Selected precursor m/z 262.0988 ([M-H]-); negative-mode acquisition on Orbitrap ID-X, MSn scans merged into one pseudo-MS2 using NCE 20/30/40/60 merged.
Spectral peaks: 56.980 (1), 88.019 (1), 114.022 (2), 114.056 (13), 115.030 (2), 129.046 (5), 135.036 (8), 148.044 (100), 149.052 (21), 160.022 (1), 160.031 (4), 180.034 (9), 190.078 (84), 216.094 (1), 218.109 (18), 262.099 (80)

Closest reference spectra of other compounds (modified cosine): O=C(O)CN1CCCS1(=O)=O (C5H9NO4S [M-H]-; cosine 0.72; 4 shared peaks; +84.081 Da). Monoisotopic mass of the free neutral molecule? 263.1070. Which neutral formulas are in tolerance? C16H13N3O (+0.8 ppm), C10H18ClF4N (-1.2 ppm), C8H14F5N3O (+1.4 ppm), C13H14FN3O2 (-3.5 ppm); 7 CHNOPSFCl formulas within 5 ppm. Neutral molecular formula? C13H14FN3O2. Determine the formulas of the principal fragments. 190.078 C10H9FN3-; 149.052 C8H6FN2-; 148.044 C8H5FN2-. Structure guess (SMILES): O=C(O)C1CCCN1Cc1nc2c(F)cccc2[nH]1.
